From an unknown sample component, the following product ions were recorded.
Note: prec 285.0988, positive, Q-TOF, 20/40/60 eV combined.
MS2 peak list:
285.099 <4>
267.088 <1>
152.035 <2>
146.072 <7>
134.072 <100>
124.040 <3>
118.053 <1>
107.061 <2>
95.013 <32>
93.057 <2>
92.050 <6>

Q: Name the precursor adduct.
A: [M+H]+
Q: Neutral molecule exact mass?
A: 284.0909
Q: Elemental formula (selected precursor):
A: C14H13N4O3+
Q: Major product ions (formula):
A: 146.072 C8H8N3+, 134.072 C7H8N3+, 95.013 C5H3O2+
Q: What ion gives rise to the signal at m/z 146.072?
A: C8H8N3+
Q: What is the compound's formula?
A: C14H12N4O3
Q: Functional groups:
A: amide; benzene ring; furan; imidazole
Q: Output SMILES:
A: O=C(CNC(=O)c1ccoc1)Nc1nc2ccccc2[nH]1
